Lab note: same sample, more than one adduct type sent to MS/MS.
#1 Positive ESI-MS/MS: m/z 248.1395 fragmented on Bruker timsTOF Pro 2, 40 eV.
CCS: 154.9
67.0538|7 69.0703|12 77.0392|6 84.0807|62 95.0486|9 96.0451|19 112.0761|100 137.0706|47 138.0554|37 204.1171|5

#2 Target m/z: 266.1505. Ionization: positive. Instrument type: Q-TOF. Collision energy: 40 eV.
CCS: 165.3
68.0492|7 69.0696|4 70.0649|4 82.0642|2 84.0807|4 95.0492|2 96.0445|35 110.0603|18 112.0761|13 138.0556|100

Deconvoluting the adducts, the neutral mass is 265.1428 from 248.1395 as [M+H-H2O]+; 265.1432 from 266.1505 as [M+H]+.
formula: C13H19N3O3
fragments: from the [M+H]+ precursor, 138.0556 C7H8NO2+, 112.0761 C6H10NO+, 110.0603 C6H8NO+, 96.0445 C5H6NO+, 68.0492 C4H6N+
smiles: CCc1nc(C(=O)NC2CCC(=O)NC2C)c(C)o1
